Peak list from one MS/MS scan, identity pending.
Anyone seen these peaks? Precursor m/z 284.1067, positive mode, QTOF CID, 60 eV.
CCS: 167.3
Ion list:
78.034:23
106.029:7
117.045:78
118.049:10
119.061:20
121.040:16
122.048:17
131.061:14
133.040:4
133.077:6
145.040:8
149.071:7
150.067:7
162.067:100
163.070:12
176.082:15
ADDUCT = [M+H]+
FORMULA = C12H17N3O3S
SMILES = c1cc(C(N)=O)cnc1N1CC(C)S(=O)(=O)C(C)C1
